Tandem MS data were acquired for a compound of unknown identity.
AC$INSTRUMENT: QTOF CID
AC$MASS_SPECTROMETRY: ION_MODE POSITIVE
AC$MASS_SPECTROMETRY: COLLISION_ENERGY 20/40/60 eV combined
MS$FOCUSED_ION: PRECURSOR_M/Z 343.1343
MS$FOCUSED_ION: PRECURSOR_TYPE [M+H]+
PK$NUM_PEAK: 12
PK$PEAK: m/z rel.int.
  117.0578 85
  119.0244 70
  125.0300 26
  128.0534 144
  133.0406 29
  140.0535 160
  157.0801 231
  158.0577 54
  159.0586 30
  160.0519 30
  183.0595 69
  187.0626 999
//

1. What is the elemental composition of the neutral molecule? C16H18N6OS
2. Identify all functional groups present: urea, pyridine, pyrazole, thiazole
3. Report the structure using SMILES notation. CCc1cnc(CCNC(=O)Nc2ccc(-n3cccn3)nc2)s1
4. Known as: 3-[2-(5-ethyl-1,3-thiazol-2-yl)ethyl]-1-[6-(1H-pyrazol-1-yl)pyridin-3-yl]urea
